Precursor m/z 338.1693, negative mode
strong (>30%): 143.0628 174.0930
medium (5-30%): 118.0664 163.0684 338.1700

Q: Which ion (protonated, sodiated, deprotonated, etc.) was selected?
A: [M-H]-
Q: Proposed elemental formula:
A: C17H23F2N3O2
Q: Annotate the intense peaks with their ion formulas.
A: 174.0930 C11H12NO-; 143.0628 C6H8FN2O-; 118.0664 C8H8N-
Q: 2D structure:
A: CCC(=O)Nc1ccc(C(C)NC(=O)N(CC(F)F)C2CC2)cc1
Q: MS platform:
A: Bruker timsTOF Pro 2
Q: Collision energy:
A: 20/40/60 eV combined
Q: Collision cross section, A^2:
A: 190.1
